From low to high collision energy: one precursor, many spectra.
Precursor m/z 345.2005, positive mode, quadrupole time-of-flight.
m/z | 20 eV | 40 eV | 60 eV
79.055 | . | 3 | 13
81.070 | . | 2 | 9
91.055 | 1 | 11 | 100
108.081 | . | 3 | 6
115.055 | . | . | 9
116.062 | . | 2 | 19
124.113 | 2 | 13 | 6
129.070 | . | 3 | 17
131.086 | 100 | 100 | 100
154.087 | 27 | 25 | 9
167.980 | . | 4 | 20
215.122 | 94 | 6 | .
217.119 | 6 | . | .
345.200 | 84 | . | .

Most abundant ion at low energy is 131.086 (C10H11+); at high energy it is 91.055 (C7H7+).
adduct	[M+H]+
formula	C20H28N2OS
smiles	O=C(CSC1CCCc2ccccc21)NC1CCN(C2CC2)CC1
